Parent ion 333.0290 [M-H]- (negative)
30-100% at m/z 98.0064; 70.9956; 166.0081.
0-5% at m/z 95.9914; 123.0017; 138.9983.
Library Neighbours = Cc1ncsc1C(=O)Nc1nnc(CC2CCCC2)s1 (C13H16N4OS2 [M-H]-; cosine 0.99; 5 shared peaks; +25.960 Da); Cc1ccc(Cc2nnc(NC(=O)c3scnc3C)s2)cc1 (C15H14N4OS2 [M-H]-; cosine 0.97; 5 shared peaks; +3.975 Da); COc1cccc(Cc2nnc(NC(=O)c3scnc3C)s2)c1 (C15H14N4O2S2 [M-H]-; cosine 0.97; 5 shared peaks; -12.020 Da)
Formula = C14H11FN4OS2
Groups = amide; benzene ring; thiazole; aryl fluoride
Smiles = Cc1ncsc1C(=O)Nc1nnc(Cc2cccc(F)c2)s1
Instrument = Bruker timsTOF Pro 2
Collision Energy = 60 eV
Ccs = 254.3
